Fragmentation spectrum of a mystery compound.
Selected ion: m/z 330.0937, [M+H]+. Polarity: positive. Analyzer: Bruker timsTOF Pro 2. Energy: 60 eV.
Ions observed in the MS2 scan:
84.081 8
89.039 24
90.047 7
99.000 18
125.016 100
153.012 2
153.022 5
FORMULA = C15H20ClNO3S
SMILES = Cc1ccc(Cl)c(S(=O)(=O)CC(=O)N2CCCC2(C)C)c1
